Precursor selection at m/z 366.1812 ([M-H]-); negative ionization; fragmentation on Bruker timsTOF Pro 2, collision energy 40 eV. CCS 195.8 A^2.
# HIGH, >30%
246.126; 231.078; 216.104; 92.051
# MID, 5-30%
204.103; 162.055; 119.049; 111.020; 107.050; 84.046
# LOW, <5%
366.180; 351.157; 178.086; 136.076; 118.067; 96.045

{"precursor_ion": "C21H24N3O3-", "formula": "C21H25N3O3", "rdbe": "11", "smiles": "CN(C(=O)NCCc1cccc(O)c1)C1CCCN(c2ccccc2)C1=O"}
